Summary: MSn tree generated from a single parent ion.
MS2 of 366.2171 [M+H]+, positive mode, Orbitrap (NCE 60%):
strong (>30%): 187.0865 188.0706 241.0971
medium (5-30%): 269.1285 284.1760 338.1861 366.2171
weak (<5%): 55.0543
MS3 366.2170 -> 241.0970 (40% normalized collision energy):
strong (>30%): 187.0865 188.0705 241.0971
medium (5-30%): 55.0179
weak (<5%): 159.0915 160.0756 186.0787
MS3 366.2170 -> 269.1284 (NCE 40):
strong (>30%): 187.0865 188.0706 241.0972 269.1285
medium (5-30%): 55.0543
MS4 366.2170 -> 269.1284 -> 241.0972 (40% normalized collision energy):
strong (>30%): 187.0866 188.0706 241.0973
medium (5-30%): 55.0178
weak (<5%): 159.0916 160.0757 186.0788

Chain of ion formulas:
C22H28N3O2+ -(C8H15N)-> C14H13N2O2+
C22H28N3O2+ -(C6H11N)-> C16H17N2O2+ -(C2H4)-> C14H13N2O2+
Formula: C22H27N3O2
Smiles: Cc1ccc2c(C(=O)N3CCCCCC3)cc(NC(=O)C3CCC3)cc2n1
Name: N-[5-(AZEPANE-1-CARBONYL)-2-METHYLQUINOLIN-7-YL]CYCLOBUTANECARBOXAMIDE
